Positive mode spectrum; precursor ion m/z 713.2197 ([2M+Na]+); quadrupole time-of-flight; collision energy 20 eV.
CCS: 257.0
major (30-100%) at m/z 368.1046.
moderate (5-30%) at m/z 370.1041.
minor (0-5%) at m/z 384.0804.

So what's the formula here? C17H19N3O3S.
